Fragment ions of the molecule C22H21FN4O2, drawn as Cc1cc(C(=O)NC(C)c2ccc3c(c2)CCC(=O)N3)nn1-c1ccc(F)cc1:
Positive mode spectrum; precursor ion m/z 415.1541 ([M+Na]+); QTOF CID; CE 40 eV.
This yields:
strong (>30%): 174.092 [C11H12NO+] 191.107 415.152 [C22H21FN4NaO2+]
medium (5-30%): 146.096 [C10H12N+] 196.073 [C11H11NNaO+] 242.072
weak (<5%): 242.067 [C14H9N3Na+]
CCS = 219.0
